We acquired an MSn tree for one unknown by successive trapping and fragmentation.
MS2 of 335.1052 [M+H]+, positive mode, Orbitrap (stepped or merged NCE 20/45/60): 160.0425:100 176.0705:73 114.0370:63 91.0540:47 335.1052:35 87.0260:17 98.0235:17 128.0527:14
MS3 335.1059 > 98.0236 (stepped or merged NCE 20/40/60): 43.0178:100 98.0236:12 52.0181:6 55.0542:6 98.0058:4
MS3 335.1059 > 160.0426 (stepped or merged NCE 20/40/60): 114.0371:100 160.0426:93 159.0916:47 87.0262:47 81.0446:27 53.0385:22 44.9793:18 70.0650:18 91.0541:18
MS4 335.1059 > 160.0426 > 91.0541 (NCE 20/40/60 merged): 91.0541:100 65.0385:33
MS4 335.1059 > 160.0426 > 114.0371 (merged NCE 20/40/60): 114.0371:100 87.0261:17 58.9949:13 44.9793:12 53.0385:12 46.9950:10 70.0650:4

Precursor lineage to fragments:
C16H19N2O4S+ -(C12H15NO2S)-> C4H4NO2+
C16H19N2O4S+ -(C10H9NO2)-> C6H10NO2S+ -(CH2O2)-> C5H8NS+
1. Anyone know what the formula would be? C16H18N2O4S
2. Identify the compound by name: penicillin g
3. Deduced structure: CC1(C)SC2C(NC(=O)Cc3ccccc3)C(=O)N2C1C(=O)O
4. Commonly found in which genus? Penicillium
